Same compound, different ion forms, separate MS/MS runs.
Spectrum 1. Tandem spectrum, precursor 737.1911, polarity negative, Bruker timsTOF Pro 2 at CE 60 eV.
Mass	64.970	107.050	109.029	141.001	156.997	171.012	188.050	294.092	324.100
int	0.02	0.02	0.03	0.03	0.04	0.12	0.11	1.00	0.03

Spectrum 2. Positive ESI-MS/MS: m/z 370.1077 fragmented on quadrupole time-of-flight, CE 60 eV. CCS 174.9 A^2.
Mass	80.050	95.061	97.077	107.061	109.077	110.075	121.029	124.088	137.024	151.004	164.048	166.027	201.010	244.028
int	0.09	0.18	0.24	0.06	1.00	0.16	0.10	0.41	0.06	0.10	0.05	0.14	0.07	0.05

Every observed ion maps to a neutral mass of 369.0992 from 737.1911 as [2M-H]-, 369.1004 from 370.1077 as [M+H]+.
1. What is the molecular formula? C15H19N3O6S
2. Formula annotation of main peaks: from the [M+H]+ precursor, 124.088 C6H10N3+; 121.029 C7H5O2+; 109.077 C6H9N2+; 97.077 C5H9N2+; 95.061 C5H7N2+
3. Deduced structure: O=C(O)c1cc(S(=O)(=O)NCc2cc(C)nn2C)cc(OC)c1OC
